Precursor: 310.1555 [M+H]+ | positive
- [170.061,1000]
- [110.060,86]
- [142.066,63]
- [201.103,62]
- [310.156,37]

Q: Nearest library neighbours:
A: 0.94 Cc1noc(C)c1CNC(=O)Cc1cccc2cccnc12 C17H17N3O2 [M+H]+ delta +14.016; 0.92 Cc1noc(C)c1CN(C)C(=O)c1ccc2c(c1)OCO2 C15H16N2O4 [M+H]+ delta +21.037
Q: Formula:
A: C18H19N3O2
Q: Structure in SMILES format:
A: Cc1noc(C)c1CN(C)C(=O)Cc1cccc2cccnc12
Q: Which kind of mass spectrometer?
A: Bruker timsTOF Pro 2
Q: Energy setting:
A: 20 eV
Q: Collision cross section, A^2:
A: 167.9
